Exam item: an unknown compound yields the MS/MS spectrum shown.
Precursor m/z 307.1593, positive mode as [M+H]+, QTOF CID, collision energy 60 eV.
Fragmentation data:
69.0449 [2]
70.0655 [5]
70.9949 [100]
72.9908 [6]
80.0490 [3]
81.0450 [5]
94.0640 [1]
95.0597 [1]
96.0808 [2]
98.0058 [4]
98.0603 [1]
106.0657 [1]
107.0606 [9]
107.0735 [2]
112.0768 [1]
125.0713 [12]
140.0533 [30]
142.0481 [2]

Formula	C15H22N4OS
Smiles	CC(C)c1nc(CN2CCOC(Cn3cccn3)C2)cs1
